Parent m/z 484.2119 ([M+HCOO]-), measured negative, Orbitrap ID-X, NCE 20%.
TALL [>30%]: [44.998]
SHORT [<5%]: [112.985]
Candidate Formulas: C22H26FN7O2 (+1.1 ppm), C21H31ClFN5O2 (-3.0 ppm), C12H33ClF2N9O2P (-3.3 ppm); 61 CHNOPSFCl formulas within 5 ppm
Formula: C22H26FN7O2
Smiles: COc1ccc(CCNC(=O)N2CCN(Cc3nnnn3-c3cccc(F)c3)CC2)cc1
